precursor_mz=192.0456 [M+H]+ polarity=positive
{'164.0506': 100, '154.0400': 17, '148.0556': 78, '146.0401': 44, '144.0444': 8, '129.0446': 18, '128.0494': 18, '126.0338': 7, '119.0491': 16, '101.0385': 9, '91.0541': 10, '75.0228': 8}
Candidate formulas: C10H6FNO2 (+0.4 ppm), C5H9F4NS (-4.5 ppm), C5H7ClFN5 (+4.8 ppm). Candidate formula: C10H6FNO2. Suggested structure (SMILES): O=C(O)c1cnc2ccc(F)cc2c1. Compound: 6-Fluoroquinoline-3-carboxylic acid. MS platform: Orbitrap ID-X. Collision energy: NCE 60.
